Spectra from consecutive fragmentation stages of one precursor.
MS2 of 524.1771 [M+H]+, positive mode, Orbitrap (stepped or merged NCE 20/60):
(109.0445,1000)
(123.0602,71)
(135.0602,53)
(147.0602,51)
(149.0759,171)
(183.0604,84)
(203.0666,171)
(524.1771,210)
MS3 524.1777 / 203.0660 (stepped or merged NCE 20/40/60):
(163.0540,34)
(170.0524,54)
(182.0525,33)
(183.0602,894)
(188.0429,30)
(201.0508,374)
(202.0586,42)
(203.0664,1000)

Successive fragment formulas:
C28H28ClF5NO+, minus C15H19ClF3NO gives C13H9F2+
Q: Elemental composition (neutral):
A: C28H27ClF5NO
Q: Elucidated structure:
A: c1(F)ccc(C(CCCN2CCC(O)(c3ccc(Cl)c(C(F)(F)F)c3)CC2)c2ccc(F)cc2)cc1
Q: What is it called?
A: Penfluridol
